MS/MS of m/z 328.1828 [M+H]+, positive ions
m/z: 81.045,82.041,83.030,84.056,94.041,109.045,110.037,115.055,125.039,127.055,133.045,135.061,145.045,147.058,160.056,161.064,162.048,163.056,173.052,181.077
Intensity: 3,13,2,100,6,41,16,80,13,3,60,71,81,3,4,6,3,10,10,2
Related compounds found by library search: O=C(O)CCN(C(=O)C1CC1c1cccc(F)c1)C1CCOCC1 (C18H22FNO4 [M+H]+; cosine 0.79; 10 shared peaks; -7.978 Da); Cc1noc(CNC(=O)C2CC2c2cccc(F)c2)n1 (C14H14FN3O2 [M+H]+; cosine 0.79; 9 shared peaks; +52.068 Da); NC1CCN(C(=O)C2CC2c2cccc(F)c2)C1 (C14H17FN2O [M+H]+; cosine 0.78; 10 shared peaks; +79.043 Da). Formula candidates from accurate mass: C10H25N5O7 (+0.4 ppm), C19H22FN3O (+2.5 ppm), C16H26FN3OS (-7.8 ppm); 30 CHNOPSFCl formulas within 10 ppm. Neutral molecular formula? C19H22FN3O. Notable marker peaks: 109.045 = fluorobenzyl. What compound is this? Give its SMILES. c1c(F)cccc1C1CC1C(=O)Nc1ccnn1C1CCCCC1. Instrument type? Bruker timsTOF Pro 2. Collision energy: 60 eV. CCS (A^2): 186.5.
